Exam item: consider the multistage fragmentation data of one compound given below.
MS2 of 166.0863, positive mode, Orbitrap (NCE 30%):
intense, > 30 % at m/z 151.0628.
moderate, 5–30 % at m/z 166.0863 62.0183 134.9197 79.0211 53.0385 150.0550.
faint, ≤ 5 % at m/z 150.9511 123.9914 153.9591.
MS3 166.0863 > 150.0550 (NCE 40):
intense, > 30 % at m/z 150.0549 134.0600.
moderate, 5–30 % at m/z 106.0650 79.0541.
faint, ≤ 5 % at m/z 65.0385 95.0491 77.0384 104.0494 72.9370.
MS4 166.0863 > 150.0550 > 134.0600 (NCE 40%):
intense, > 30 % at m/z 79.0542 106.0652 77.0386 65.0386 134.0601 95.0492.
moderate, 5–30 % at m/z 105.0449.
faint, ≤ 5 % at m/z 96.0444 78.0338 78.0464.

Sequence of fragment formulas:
C9H12NO2+ -(CH4)-> C8H8NO2+ -(O)-> C8H8NO+
ADDUCT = [M+H-H2O]+
FORMULA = C9H13NO3
SMILES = N(C(=O)C1(C(=O)O)CCC1)C1CC1
